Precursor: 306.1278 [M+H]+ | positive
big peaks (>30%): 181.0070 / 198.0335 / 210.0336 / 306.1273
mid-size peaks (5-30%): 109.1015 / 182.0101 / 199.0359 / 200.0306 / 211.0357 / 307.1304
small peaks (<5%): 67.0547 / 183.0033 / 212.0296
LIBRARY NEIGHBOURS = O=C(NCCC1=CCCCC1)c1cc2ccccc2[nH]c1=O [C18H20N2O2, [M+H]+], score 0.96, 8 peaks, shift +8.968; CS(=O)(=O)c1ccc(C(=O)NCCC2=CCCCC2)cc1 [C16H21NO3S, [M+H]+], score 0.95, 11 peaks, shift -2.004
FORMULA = C15H19N3O2S
GROUPS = amide; thioether; pyrimidine
SMILES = O=C(NCCC1=CCCCC1)c1cnc2n(c1=O)CCS2
INSTRUMENT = Bruker timsTOF Pro 2
COLLISION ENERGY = 20 eV
CCS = 170.4
